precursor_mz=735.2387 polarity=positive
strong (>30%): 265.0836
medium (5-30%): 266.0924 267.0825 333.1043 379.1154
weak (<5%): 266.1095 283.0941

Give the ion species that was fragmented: [2M+Na]+. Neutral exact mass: 356.1251. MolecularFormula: C15H21ClN4O4. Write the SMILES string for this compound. Cc1c(Cl)c(C(=O)N2CCN(C3(C(=O)O)CCOC3)CC2)nn1C. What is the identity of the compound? 3-[4-(4-chloro-1,5-dimethyl-1H-pyrazole-3-carbonyl)piperazin-1-yl]oxolane-3-carboxylic acid. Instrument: Bruker timsTOF Pro 2. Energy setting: 60 eV. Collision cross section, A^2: 265.1.
